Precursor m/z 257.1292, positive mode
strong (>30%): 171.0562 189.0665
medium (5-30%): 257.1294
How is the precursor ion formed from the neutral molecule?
[M+H]+
From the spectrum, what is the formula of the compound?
C15H16N2O2
Annotated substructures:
carboxylic acid; benzene ring; pyrazole
Compound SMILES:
O=C(O)c1cnn(C2CCCC2)c1-c1ccccc1
MS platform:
Bruker timsTOF Pro 2
Collision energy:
20 eV
CCS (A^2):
159.1
